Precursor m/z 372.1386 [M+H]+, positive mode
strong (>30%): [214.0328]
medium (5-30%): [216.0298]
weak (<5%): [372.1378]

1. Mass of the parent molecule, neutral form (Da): 371.1304
2. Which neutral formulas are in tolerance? C14H24F2NO6P (+1.1 ppm), C19H21N3O3S (+2.6 ppm), C12H21F3N5O3P (-5.6 ppm), C13H21ClF3N5O2 (-6.1 ppm), C19H24ClF2NS (+7.3 ppm); 93 CHNOPSFCl formulas within 10 ppm
3. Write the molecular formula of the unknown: C19H21N3O3S
4. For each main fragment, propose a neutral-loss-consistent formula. 214.0328 C12H8NOS+
5. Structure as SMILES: O=C(CCNCc1ccc(-c2nc3ccccc3s2)o1)N1CCOCC1
6. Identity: 3-({[5-(1,3-benzothiazol-2-yl)furan-2-yl]methyl}amino)-1-(morpholin-4-yl)propan-1-one
7. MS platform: Bruker timsTOF Pro 2
8. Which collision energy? 20 eV
9. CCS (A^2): 183.4
